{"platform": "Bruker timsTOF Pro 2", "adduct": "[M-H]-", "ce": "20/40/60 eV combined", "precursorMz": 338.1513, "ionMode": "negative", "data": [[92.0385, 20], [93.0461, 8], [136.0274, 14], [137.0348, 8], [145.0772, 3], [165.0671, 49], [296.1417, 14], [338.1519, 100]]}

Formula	C19H21N3O3
Smiles	c1ccc2c(c1NC(C)=O)CCN(c1ccc(C(=O)OCC)cn1)C2
